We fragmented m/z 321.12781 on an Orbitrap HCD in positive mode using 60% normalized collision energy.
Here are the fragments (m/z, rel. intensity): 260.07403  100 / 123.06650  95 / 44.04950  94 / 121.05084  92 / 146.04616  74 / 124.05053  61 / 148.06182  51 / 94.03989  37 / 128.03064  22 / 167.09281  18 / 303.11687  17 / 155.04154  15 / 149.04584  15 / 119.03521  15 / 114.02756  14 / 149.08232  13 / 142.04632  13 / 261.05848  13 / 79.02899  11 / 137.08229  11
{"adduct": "[M+H]+", "neutral_mass": "320.1197", "precursor_ion": "C14H15F2N6O+", "fragments": "260.07403 C12H8F2N5+, 148.06182 C6H6N5+, 146.04616 C6H4N5+, 128.03064 C6H4F2N+, 44.04950 C2H6N+", "formula": "C14H14F2N6O", "rdbe": "10", "groups": "alcohol, aniline nitrogen, benzene ring, pyrazole, pyrimidine, aryl fluoride", "smiles": "Cn1ncc2c(NCCO)nc(Nc3ccc(F)c(F)c3)nc21", "name": "2-((6-((3,4-difluorophenyl)amino)-1-methyl-1H-pyrazolo[3,4-d]pyrimidin-4-yl)amino)ethanol"}
